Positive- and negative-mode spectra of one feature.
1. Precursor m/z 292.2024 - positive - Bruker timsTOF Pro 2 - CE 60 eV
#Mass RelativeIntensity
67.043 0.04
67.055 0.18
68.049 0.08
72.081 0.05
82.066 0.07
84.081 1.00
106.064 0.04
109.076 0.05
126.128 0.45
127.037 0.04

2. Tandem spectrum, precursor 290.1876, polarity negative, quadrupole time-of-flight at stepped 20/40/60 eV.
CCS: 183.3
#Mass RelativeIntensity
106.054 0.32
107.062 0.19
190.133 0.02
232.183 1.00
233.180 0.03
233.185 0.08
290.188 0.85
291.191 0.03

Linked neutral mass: 291.1951 from 292.2024 as [M+H]+; 291.1949 from 290.1876 as [M-H]-
formula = C16H25N3O2
fragments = from the [M-H]- precursor, 232.183 C14H22N3-; 107.062 C6H7N2-; 106.054 C6H6N2-
smiles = CC(C)N1CCC(Nc2cccc(NC(=O)CO)c2)CC1
